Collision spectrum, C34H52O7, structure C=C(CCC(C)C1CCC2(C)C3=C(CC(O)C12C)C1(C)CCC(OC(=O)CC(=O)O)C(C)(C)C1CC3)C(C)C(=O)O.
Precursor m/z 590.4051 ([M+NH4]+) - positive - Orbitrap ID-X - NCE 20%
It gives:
large [>30%] | 451.3573 [C31H47O2+]
medium [5-30%] | 355.2634 [C24H35O2+] / 555.3684 [C34H51O6+]
small [<5%] | 187.1484 [C14H19+] / 215.1798 [C16H23+] / 241.1944 [C18H25+] / 255.2112 [C19H27+] / 337.2899 [C25H37+]
